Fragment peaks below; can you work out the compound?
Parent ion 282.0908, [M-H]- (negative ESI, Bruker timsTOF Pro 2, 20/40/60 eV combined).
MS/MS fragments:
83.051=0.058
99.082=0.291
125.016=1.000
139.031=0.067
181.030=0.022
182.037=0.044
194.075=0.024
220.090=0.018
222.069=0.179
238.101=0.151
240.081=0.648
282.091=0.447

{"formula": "C14H18ClNO3", "groups": "carboxylic acid, amide, benzene ring, aryl chloride", "smiles": "C(=O)(O)C(C(C)C)N(Cc1ccc(Cl)cc1)C(C)=O"}
